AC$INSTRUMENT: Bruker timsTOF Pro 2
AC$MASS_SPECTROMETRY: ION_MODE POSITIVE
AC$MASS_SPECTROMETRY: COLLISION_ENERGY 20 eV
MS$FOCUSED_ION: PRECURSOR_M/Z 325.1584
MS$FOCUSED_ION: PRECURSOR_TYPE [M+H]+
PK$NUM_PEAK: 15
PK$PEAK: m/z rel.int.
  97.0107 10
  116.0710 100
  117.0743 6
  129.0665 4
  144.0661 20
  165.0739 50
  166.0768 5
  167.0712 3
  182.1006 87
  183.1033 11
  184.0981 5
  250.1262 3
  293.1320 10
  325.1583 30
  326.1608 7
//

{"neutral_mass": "324.1508", "formula": "C16H24N2O3S", "fragments": "182.1006 C10H16NS+; 165.0739 C10H13S+; 144.0661 C6H10NO3+; 116.0710 C5H10NO2+; 97.0107 C5H5S+", "smiles": "COC(=O)NC(C)(C)C(=O)NCC1(c2cccs2)CCCC1"}
